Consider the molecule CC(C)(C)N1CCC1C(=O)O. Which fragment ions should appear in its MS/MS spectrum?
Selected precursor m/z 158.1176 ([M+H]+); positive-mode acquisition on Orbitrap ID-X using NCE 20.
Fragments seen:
56.049:25 57.070:17 80.024:12 102.055:100 158.118:30
